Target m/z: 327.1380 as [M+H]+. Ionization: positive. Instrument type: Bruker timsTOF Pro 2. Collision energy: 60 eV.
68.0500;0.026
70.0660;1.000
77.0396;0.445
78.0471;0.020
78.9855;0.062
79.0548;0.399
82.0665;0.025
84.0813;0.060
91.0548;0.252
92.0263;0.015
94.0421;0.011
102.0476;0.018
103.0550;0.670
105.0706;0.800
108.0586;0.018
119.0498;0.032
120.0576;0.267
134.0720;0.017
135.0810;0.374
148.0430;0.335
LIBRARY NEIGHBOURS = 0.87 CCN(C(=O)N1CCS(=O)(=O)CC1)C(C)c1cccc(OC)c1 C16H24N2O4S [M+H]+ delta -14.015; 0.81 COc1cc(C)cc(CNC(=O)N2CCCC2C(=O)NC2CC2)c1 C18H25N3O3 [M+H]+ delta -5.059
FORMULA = C15H22N2O4S
PRECURSOR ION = C15H23N2O4S+
FRAGMENTS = 148.0430 C5H10NO2S+, 135.0810 C9H11O+, 120.0576 C8H8O+, 105.0706 C8H9+, 103.0550 C8H7+, 79.0548 C6H7+, 77.0396 C6H5+, 70.0660 C4H8N+
RDBE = 6
SMILES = COc1ccc(CCNC(=O)C2CCCN2S(C)(=O)=O)cc1
